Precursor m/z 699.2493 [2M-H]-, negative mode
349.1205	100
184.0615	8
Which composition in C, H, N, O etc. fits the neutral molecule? C17H19FN2O5. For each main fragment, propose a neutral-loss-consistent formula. 349.1205 C17H18FN2O5-; 184.0615 C8H10NO4-. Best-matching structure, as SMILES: C(CC(=O)N1CCOCC1C(=O)O)N1C(=O)CCc2cc(F)ccc21. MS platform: Bruker timsTOF Pro 2. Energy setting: 20 eV. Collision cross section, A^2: 241.1.
